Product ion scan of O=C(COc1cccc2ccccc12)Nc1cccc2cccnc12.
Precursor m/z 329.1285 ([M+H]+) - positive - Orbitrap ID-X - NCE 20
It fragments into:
strong (>30%): 145.0760 [C9H9N2+] 329.1280 [C21H17N2O2+]
medium (5-30%): 144.0682 [C9H8N2+] 157.0644 [C11H9O+] 157.0764 [C10H9N2+] 168.0682 [C11H8N2+] 185.0710 [C11H9N2O+] 186.0788 [C11H10N2O+] 311.1181 [C21H15N2O+]
